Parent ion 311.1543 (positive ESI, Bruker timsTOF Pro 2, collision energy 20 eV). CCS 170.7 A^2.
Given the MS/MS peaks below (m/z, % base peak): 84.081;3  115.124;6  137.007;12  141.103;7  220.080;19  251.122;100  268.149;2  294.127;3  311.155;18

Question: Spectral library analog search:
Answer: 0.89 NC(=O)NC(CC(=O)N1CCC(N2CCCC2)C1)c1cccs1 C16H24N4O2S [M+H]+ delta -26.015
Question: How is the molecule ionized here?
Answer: [M+H]+
Question: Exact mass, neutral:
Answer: 310.1463
Question: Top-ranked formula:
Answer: C14H22N4O2S
Question: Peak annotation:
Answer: 251.122 C13H19N2OS+; 220.080 C12H14NOS+; 137.007 C7H5OS+
Question: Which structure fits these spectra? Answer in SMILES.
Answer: CNC1CCCN(C(=O)CC(NC(N)=O)c2cccs2)C1
